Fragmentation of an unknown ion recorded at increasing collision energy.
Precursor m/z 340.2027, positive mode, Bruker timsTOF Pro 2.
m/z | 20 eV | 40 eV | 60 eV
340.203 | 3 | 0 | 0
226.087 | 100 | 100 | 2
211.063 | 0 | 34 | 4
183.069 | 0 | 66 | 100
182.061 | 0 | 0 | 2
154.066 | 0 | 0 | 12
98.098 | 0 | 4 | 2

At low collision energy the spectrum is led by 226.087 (C14H12NO2+); at high energy, 183.069 (C12H9NO+) takes over.
{"adduct": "[M+H]+", "fragments": "226.087 C14H12NO2+, 211.063 C13H9NO2+, 183.069 C12H9NO+, 154.066 C11H8N+", "formula": "C20H25N3O2", "smiles": "COc1ccc(Nc2ccccc2C(=O)N2CCC(CN)CC2)cc1"}
